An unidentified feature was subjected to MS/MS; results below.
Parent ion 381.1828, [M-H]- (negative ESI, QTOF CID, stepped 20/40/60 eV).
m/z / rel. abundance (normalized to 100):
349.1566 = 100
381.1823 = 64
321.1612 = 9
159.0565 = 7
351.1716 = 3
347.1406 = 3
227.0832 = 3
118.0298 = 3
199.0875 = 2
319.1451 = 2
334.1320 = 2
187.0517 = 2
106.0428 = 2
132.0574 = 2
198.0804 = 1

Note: [M-H]- assumed; M = 381.1828 + 1.0073 = 382.1901 Da.
Only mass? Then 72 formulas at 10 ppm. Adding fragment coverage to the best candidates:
C15H26N8O2S +0.3 ppm, 96%
C13H28FN6O4P +1.9 ppm, 91%
C22H26N2O4 +2.1 ppm, 97%
C12H24F2N8O4 +3.2 ppm, 88%
C14H30N4O6S +3.8 ppm, 88%
Result: C22H26N2O4 (+2.1 ppm, RDBE 11). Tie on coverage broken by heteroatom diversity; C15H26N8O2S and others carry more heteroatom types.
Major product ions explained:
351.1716 C21H23N2O3-, loss of formaldehyde (CH2O)
349.1566 C21H21N2O3-, loss of methanol (CH4O)
347.1406 C21H19N2O3-, loss of CH6O
321.1612 C20H21N2O2-, loss of C2H4O2
159.0565 C9H7N2O-, loss of C13H18O3
Portions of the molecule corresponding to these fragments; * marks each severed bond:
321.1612 *Nc1cccc(C(=O)N2CCC(Cc3ccc(OC)cc3)CC2)c1
Structure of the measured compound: methyl N-(3-{4-[(4-methoxyphenyl)methyl]piperidine-1-carbonyl}phenyl)carbamate, C22H26N2O4, COC(=O)Nc1cccc(C(=O)N2CCC(Cc3ccc(OC)cc3)CC2)c1.
